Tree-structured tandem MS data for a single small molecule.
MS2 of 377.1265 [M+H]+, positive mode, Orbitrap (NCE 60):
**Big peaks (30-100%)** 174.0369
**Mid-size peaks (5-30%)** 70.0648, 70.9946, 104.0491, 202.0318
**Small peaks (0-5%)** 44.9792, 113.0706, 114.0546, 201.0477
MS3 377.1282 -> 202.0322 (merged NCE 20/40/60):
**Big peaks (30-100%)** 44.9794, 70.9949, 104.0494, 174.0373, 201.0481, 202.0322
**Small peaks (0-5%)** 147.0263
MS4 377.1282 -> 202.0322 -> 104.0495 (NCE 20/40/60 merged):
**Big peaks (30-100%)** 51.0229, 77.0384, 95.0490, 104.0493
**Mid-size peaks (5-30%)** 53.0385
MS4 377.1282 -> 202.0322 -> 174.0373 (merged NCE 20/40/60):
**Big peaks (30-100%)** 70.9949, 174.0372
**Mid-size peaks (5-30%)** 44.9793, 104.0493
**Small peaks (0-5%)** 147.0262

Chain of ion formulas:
C17H21N4O4S+ -(C6H13N3O3)-> C11H8NOS+ -(CO)-> C10H8NS+
FORMULA: C17H20N4O4S
SMILES: NC(=O)NCCCC(NC(=O)Cc1csc(-c2ccccc2)n1)C(=O)O
